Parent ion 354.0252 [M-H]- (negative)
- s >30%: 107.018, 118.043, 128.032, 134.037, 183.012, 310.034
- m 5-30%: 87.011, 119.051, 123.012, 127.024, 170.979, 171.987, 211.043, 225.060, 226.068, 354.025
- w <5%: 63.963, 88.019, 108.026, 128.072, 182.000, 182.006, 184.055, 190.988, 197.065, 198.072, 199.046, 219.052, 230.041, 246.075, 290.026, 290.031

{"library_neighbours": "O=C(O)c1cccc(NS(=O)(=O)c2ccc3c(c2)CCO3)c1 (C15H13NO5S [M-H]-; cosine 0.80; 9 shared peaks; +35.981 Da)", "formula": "C15H11F2NO5S", "smiles": "O=C(O)c1cc(NS(=O)(=O)c2ccc3c(c2)CCO3)c(F)cc1F", "name": "5-(2,3-dihydro-1-benzofuran-5-sulfonamido)-2,4-difluorobenzoic acid", "instrument": "Bruker timsTOF Pro 2", "collision_energy": "40 eV", "ccs": "174.7"}
